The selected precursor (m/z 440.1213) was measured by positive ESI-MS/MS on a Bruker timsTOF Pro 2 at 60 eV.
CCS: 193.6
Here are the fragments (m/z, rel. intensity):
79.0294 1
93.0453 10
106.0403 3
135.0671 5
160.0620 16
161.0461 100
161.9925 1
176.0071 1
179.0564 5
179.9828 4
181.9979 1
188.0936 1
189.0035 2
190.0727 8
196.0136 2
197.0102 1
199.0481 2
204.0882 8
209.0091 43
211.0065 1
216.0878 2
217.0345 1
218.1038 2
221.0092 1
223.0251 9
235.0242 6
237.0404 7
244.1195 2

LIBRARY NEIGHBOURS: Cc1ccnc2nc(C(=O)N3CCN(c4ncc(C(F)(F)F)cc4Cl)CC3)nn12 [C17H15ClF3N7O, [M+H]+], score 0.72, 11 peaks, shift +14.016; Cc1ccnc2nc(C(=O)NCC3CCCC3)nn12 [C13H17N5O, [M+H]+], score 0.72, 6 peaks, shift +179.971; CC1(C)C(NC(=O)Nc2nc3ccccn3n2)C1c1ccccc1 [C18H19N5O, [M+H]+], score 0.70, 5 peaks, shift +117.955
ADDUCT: [M+H]+
NEUTRAL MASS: 439.1135
CANDIDATE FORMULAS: C18H17ClF3N7O (+1.1 ppm), C18H27Cl2NO7 (-5.5 ppm), C32H13N3 (+7.0 ppm), C10H27Cl2N9O2S2 (+7.8 ppm); 251 CHNOPSFCl formulas within 10 ppm
FORMULA: C18H17ClF3N7O
SMILES: Cc1ccnc2nc(C(=O)N3CCCN(c4ncc(C(F)(F)F)cc4Cl)CC3)nn12
